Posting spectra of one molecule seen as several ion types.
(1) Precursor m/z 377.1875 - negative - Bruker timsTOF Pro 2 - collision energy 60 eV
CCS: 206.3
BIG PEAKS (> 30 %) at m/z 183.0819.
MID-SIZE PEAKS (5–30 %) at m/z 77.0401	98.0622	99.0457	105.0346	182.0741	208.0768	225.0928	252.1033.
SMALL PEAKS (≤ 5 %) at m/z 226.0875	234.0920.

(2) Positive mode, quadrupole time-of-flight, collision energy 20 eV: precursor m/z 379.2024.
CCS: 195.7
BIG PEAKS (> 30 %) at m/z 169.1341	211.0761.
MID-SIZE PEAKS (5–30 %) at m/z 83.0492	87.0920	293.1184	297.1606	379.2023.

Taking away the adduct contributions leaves 378.1948 from 377.1875 as [M-H]-, 378.1951 from 379.2024 as [M+H]+.
Which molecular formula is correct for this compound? C23H26N2O3. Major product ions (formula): from the [M+H]+ precursor, 297.1606 C18H21N2O2+, 211.0761 C14H11O2+, 169.1341 C9H17N2O+, 87.0920 C4H11N2+, 83.0492 C5H7O+. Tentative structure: c1cccc(Cc2ccc(O)c(C(=O)N3CCN(C(=O)C4CC4C)CC3)c2)c1. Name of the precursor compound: 4-benzyl-2-[4-(2-methylcyclopropanecarbonyl)piperazine-1-carbonyl]phenol.
